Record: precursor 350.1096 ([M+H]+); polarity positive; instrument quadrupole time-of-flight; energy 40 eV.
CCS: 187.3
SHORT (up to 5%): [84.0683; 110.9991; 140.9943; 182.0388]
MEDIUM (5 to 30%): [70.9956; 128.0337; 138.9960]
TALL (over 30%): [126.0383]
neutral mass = 349.1016
precursor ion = C17H21ClN3OS+
fragments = 126.0383 C6H8NS+
formula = C17H20ClN3OS
rdbe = 9
groups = amide, tertiary amine, benzene ring, piperazine, thiazole, aryl chloride
smiles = CCc1nc(CN2CCN(C(=O)c3cccc(Cl)c3)CC2)cs1
